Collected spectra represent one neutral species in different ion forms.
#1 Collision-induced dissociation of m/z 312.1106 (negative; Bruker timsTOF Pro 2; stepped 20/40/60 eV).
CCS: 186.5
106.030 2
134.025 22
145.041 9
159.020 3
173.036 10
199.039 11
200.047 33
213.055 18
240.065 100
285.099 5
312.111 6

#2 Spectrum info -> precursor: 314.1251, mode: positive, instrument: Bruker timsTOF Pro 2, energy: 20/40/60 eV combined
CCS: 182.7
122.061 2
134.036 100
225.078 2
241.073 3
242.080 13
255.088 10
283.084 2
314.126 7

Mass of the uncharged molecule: 313.1179 from 312.1106 as [M-H]-, 313.1178 from 314.1251 as [M+H]+.
FORMULA	C15H15N5O3
FRAGMENTS	from the [M-H]- precursor, 285.099 C14H13N4O3-, 200.047 C10H6N3O2-, 173.036 C9H5N2O2-, 145.041 C8H5N2O-, 134.025 C7H4NO2-
SMILES	O=C(COc1ccc(NC(=O)c2ccn(CC#N)n2)cc1)NC
